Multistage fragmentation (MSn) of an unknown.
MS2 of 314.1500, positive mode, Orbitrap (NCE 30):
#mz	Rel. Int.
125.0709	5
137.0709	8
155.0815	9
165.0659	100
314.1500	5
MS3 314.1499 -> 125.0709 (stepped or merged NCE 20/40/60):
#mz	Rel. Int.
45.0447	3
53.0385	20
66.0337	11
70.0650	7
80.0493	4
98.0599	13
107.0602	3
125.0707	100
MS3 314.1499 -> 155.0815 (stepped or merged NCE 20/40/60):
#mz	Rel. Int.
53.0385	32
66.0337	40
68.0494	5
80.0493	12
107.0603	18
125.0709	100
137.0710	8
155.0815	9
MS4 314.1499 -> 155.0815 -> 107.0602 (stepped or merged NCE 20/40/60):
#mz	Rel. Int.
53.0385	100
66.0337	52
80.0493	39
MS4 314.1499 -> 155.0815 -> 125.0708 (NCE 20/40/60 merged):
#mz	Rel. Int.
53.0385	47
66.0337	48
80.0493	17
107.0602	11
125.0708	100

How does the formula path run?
C17H20N3O3+ -(C11H11NO2)-> C6H9N2O+
1. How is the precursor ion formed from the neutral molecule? [M+H]+
2. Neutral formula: C17H19N3O3
3. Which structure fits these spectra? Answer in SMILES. Cc1ncn(CC(=O)NCC2COc3ccccc32)c(=O)c1C
